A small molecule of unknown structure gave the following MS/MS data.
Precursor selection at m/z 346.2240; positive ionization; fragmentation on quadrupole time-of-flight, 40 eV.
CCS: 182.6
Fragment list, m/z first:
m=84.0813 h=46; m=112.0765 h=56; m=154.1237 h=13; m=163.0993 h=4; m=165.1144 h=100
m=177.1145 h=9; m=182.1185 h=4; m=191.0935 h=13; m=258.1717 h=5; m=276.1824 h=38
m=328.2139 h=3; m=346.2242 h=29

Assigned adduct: [M+H]+. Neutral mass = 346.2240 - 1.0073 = 345.2167 Da.
Considering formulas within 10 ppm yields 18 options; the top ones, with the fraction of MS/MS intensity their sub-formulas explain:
C18H27N5O2 +0.7 ppm, 100%
C16H32N3O3P -4.1 ppm, 100%
C17H32ClN3O2 -4.6 ppm, 100%
C18H32FNO2S +8.5 ppm, 96%
Equal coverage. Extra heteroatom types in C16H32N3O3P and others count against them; C18H27N5O2 stands (+0.7 ppm, RDBE 8).
Peak-by-peak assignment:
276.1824 C14H22N5O+, loss of C4H6O
258.1717 C14H20N5+, loss of C4H8O2
191.0935 C9H11N4O+, loss of C9H17NO
177.1145 C9H13N4+, loss of C9H15NO2
165.1144 C8H13N4+, loss of C10H15NO2
163.0993 C8H11N4+, loss of C10H17NO2
154.1237 C9H16NO+, loss of C9H12N4O
112.0765 C6H10NO+, loss of C12H18N4O
84.0813 C5H10N+, loss of C13H18N4O2; tetrahydropyridinium (piperidine type)
Product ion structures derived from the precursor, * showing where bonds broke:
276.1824 *N1CCCC(C(=O)Nc2cncnc2N2CCCC2)C1
191.0935 *C(=O)Nc1cncnc1N1CCCC1
165.1144 *Nc1cncnc1N1CCCC1
163.0993 *Nc1cncnc1N1CCCC1
The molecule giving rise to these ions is CCCC(=O)N1CCCC(C(=O)Nc2cncnc2N2CCCC2)C1 (C18H27N5O2).
